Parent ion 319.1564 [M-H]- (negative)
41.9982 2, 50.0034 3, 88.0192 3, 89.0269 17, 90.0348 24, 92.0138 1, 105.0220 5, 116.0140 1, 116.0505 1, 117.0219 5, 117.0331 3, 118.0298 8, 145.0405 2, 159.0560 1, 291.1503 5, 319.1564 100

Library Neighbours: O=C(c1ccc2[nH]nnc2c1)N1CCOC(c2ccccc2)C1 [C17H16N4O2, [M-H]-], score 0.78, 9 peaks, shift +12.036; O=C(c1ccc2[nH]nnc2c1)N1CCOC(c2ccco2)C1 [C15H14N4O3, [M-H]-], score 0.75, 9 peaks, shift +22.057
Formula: C19H20N4O
Fragments: 117.0331 C6H3N3-; 90.0348 C6H4N-
Smiles: Cc1ccccc1C1CCN(C(=O)c2ccc3n[nH]nc3c2)CC1
Instrument: Orbitrap ID-X, MSn scans merged into one pseudo-MS2
Collision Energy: NCE 20/40/60 merged
